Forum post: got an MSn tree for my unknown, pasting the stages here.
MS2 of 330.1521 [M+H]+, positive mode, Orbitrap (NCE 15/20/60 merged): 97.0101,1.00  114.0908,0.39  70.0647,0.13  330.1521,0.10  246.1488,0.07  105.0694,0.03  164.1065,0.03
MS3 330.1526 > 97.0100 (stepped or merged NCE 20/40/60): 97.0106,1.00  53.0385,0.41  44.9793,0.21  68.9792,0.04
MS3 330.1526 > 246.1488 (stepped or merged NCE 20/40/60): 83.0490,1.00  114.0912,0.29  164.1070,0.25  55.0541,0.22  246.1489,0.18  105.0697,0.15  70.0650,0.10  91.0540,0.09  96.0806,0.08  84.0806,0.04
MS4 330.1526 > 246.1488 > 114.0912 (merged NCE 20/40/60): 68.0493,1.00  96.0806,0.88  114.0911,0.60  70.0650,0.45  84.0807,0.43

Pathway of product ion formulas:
C19H24NO2S+ -(C14H19NO2)-> C5H5S+
C19H24NO2S+ -(C4H4S)-> C15H20NO2+ -(C9H8O)-> C6H12NO+
1. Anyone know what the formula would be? C19H23NO2S
2. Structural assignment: O=C(CCc1ccccc1)N(Cc1cccs1)C1CCOCC1
